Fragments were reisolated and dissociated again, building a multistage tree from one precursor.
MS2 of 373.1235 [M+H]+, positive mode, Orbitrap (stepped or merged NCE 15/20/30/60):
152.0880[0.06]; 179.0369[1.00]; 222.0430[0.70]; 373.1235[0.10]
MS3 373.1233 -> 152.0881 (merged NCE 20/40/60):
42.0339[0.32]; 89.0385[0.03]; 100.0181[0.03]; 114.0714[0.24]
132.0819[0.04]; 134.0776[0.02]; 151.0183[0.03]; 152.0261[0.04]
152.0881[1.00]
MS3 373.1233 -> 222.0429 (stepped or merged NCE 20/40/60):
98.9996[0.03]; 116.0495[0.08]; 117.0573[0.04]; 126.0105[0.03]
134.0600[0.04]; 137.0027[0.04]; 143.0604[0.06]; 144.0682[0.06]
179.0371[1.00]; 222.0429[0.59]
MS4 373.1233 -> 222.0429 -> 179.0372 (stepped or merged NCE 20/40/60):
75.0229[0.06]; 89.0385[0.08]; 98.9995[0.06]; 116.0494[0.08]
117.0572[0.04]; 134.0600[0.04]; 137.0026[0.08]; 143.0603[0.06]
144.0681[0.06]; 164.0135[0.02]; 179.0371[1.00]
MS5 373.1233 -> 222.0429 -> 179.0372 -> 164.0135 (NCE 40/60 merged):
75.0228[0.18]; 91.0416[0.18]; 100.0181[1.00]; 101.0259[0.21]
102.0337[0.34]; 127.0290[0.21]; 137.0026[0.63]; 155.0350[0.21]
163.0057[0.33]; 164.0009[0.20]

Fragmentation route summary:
C16H20ClF2N4O2+ -(C10H8ClN3O)-> C6H12F2NO+
C16H20ClF2N4O2+ -(C6H11F2NO)-> C10H9ClN3O+ -(CHNO)-> C9H8ClN2+ -(CH3)-> C8H5ClN2+
- Formula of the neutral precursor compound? C16H19ClF2N4O2
- Predicted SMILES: Cn1c(CNC(=O)N2CCC(F)(F)C(CO)C2)nc2cccc(Cl)c21
- Name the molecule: N-[(7-chloro-1-methyl-1H-1,3-benzodiazol-2-yl)methyl]-4,4-difluoro-3-(hydroxymethyl)piperidine-1-carboxamide
